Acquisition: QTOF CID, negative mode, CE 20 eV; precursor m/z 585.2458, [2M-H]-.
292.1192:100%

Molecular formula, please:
C15H19NO5
